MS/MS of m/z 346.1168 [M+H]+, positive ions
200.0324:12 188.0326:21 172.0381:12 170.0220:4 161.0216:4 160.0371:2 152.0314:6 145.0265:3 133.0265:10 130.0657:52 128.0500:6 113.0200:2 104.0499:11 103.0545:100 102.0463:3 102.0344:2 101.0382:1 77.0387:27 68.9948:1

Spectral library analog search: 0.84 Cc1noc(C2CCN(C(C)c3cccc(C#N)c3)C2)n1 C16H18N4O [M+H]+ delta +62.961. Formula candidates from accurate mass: C18H14F3N3O (+1.8 ppm), C9H21Cl2N7O3 (+3.6 ppm), C12H25ClNO6P (-3.7 ppm), C8H18ClF2N9S (+9.5 ppm); 73 CHNOPSFCl formulas within 10 ppm. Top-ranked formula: C18H14F3N3O. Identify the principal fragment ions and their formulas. 200.0324 C9H5F3NO+, 188.0326 C8H5F3NO+, 172.0381 C8H5F3N+, 103.0545 C8H7+, 77.0387 C6H5+. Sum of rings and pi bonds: 12. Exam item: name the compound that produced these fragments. 4-[1-({[5-(trifluoromethyl)-1,3-benzoxazol-2-yl]methyl}amino)ethyl]benzonitrile. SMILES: CC(NCc1nc2cc(C(F)(F)F)ccc2o1)c1ccc(C#N)cc1. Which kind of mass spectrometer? Bruker timsTOF Pro 2. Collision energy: 60 eV. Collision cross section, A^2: 186.8.
